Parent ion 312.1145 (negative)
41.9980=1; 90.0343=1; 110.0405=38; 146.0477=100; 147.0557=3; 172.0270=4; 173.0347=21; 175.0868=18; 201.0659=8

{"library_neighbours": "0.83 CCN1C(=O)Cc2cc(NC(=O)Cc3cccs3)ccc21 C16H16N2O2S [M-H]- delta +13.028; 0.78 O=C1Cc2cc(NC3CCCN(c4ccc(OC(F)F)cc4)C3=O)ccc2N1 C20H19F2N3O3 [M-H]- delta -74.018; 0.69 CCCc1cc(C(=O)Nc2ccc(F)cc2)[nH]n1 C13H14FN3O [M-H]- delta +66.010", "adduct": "[M-H]-", "formula": "C17H16FN3O2", "smiles": "CCN1C(=O)Cc2cc(NC(=O)Nc3ccc(F)cc3)ccc21", "instrument": "Orbitrap ID-X", "collision_energy": "60% (normalized)"}
